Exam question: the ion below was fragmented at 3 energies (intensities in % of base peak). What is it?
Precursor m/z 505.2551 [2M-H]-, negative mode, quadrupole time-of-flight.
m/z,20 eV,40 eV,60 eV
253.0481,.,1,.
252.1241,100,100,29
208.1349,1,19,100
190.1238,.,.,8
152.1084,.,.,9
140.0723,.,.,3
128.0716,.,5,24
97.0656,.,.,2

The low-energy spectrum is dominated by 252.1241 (C13H18NO4-), the high-energy spectrum by 208.1349 (C12H18NO2-).
Q: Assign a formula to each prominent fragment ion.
252.1241 C13H18NO4-; 208.1349 C12H18NO2-; 128.0716 C6H10NO2-
State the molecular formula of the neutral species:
C13H19NO4
What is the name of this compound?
1-{7-oxabicyclo[2.2.1]heptane-2-carbonyl}piperidine-3-carboxylic acid
Suggested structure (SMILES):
O=C(O)C1CCCN(C(=O)C2CC3CCC2O3)C1
